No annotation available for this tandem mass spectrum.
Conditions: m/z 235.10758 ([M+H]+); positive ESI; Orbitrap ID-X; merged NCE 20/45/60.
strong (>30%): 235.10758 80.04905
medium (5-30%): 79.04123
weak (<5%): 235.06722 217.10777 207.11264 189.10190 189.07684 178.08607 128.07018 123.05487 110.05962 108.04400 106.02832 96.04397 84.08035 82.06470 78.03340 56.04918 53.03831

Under [M+H]+, neutral M equals 235.10758 - 1.0073 = 234.1003 Da.
5 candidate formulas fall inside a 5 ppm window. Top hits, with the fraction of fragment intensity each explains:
C12H14N2O3 -0.6 ppm, 97%
C7H15ClN6O +3.1 ppm, 82%
C6H15N6O2P +3.8 ppm, 93%
Highest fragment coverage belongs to C12H14N2O3, which deviates by -0.6 ppm and has RDBE 7.
Which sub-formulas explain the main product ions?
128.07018 C6H10NO2+, loss of C6H5NO
108.04400 C6H6NO+, loss of C6H9NO2
80.04905 C5H6N+, loss of C7H9NO3
79.04123 C5H5N+, loss of C7H10NO3
Solution: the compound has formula C12H14N2O3 and SMILES O=C(O)C1CCCN(C(=O)c2ccncc2)C1.
